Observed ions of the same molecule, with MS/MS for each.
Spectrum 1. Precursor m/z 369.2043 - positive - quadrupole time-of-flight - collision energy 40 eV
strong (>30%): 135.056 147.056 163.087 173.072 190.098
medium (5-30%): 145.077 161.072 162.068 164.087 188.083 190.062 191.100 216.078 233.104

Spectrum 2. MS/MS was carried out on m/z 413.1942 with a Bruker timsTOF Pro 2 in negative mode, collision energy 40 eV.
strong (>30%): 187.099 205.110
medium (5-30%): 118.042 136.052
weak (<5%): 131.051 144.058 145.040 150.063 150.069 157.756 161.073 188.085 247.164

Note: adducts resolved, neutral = 368.1970 from 369.2043 as [M+H]+, 368.1960 from 413.1942 as [M+HCOO]-.
formula: C19H24N6O2
fragments: from the [M+H]+ precursor, 190.098 C10H12N3O+; 173.072 C10H9N2O+; 163.087 C9H11N2O+; 147.056 C8H7N2O+; 135.056 C7H7N2O+
smiles: CCc1cnccc1CNC(=O)N1CCN(c2ncccc2C(N)=O)CC1
